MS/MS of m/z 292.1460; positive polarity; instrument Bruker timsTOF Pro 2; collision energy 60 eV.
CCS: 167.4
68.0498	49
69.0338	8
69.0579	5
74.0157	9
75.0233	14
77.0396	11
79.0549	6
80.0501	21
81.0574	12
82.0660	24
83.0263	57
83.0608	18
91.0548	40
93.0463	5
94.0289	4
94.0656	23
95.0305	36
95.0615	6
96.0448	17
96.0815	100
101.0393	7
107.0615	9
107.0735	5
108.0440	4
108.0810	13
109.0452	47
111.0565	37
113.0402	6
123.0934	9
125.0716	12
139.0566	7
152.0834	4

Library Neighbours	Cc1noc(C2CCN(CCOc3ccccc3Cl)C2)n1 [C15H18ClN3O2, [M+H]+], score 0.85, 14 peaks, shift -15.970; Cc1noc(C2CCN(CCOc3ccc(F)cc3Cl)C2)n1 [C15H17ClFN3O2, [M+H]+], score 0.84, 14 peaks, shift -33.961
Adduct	[M+H]+
Candidate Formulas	C7H20ClF2N7O (+0.5 ppm), C15H18FN3O2 (+1.4 ppm), C13H23FNO3P (-4.2 ppm); 18 CHNOPSFCl formulas within 10 ppm
Formula	C15H18FN3O2
Precursor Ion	C15H19FN3O2+
Smiles	Cc1noc(C2CCN(CCOc3ccccc3F)C2)n1
Name	5-{1-[2-(2-fluorophenoxy)ethyl]pyrrolidin-3-yl}-3-methyl-1,2,4-oxadiazole
